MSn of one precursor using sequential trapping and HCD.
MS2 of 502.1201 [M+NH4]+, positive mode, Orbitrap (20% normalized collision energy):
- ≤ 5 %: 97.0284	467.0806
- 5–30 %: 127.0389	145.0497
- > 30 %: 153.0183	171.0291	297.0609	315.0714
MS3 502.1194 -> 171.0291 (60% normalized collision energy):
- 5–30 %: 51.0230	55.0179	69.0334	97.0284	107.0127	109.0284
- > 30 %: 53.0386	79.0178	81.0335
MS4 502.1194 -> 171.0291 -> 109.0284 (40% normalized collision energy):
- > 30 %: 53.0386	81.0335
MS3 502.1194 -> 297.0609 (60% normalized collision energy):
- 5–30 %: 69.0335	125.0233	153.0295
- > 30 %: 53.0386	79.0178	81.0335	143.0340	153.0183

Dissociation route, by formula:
C20H24NO14+ -(C13H17NO9)-> C7H7O5+ -(CH2O3)-> C6H5O2+
C20H24NO14+ -(C7H11NO6)-> C13H13O8+
Predicted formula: C20H20O14. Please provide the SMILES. O=C(OCC1OC(OC(=O)c2cc(O)c(O)c(O)c2)C(O)C(O)C1O)c1cc(O)c(O)c(O)c1.
